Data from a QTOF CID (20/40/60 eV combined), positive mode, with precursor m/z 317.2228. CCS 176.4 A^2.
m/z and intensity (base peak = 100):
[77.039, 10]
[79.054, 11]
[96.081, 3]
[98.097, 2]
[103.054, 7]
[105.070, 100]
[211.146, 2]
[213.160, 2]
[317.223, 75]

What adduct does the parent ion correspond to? [M+H]+. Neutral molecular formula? C19H28N2O2. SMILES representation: Cc1ccc(CN2CCC(CNC(=O)C3(O)CCC3)CC2)cc1.
